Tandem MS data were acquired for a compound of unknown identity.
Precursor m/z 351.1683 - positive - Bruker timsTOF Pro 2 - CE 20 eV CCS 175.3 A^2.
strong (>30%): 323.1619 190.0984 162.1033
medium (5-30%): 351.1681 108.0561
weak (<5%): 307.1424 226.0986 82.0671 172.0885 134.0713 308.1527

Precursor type [M+H]+; M(neutral) = 351.1683 - 1.0073 = 350.1610 Da.
Accurate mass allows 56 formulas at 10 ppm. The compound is C17H18N8O (+1.9 ppm, 13 rings plus double bonds).
Sub-formulas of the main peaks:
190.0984 C10H12N3O+, loss of C7H7N5
162.1033 C9H12N3+, loss of C8H7N5O
108.0561 C5H6N3+, loss of C12H13N5O
Product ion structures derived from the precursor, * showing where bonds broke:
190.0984 *C(=O)C1CCN(c2cnccn2)CC1
162.1033 *C1CCN(c2cnccn2)CC1
It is 1-(pyrazin-2-yl)-N-[4-(1H-1,2,3,4-tetrazol-5-yl)phenyl]piperidine-4-carboxamide, C17H18N8O; SMILES string O=C(Nc1ccc(-c2nnn[nH]2)cc1)C1CCN(c2cnccn2)CC1.
